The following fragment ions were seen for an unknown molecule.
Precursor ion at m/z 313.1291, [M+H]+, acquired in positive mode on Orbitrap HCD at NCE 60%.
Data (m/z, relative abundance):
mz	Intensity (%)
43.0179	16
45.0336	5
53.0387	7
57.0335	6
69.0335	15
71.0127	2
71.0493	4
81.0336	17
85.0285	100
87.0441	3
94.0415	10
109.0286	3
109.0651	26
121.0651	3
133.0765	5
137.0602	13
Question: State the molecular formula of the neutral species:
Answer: C15H20O7
Question: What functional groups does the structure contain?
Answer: alcohol; methoxy; benzene ring
Question: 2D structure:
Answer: COc1ccc(C2OCC3OC(OC)C(O)C(O)C3O2)cc1
Question: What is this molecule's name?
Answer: (2R,4aR,6S,7R,8R,8aS)-6-Methoxy-2-(4-methoxyphenyl)hexahydropyrano[3,2-d][1,3]dioxine-7,8-diol
